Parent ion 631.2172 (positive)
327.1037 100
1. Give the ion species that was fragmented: [2M+Na]+
2. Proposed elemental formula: C12H15F3N4O2
3. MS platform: Bruker timsTOF Pro 2
4. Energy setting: stepped 20/40/60 eV
5. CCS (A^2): 224.1
